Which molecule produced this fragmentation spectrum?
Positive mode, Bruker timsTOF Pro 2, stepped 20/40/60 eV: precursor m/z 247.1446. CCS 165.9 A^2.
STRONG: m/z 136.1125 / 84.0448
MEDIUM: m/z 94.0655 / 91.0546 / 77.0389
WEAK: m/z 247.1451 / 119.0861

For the [M+H]+ case the neutral comes to 247.1446 - 1.0073 = 246.1373 Da.
8 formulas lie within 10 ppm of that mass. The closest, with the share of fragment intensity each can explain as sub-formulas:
C14H18N2O2 +2.0 ppm, 100%
C9H19ClN6 +5.5 ppm, 93%
C7H15FN8O +8.3 ppm, 100%
Rather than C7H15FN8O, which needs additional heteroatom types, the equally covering C14H18N2O2 is selected (+2.0 ppm, RDBE 7).
Fragment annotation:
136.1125 C9H14N+, loss of C5H5NO2
94.0655 C6H8N+, loss of C8H11NO2
91.0546 C7H7+, loss of C7H12N2O2; benzyl/tropylium
84.0448 C4H6NO+, loss of C10H13NO
77.0389 C6H5+, loss of C8H14N2O2; phenyl
Identity: 5-oxo-N-[3-(propan-2-yl)phenyl]pyrrolidine-2-carboxamide, C14H18N2O2, structure CC(C)c1cccc(NC(=O)C2CCC(=O)N2)c1.
